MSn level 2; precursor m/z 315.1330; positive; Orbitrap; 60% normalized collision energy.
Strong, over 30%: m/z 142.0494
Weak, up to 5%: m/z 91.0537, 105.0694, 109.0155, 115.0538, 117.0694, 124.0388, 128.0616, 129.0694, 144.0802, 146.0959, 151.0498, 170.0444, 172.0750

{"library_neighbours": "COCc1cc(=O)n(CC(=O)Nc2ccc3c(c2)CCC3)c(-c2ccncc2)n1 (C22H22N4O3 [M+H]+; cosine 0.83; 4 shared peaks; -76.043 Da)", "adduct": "[M+H]+", "neutral_mass": "314.1267", "formula": "C17H18N2O4", "fragments": "151.0498 C7H7N2O2+; 129.0694 C10H9+; 117.0694 C9H9+", "diagnostic_ions": "91.0537 = benzyl/tropylium", "smiles": "C1CN(C(=O)c2cc(=O)c(OC)c[nH]2)CC(c2ccccc2)O1"}
